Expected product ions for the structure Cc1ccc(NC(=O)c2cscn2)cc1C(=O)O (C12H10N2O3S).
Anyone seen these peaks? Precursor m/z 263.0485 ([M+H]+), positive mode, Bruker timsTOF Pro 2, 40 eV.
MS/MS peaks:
111.9854 = 1.00 C4H2NOS+;
106.0655 = 0.20 C7H8N+;
83.9905 = 0.19 C3H2NS+;
79.0543 = 0.05 C6H7+;
77.0389 = 0.05 C6H5+;
134.0602 = 0.05 C8H8NO+;
245.0381 = 0.03 C12H9N2O2S+
Ion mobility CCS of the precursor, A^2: 158.0
